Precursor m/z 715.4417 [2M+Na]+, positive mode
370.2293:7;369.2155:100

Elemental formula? C20H30N2O3. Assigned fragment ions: 369.2155 C20H30N2NaO3+. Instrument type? Bruker timsTOF Pro 2. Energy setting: 40 eV. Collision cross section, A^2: 283.9.
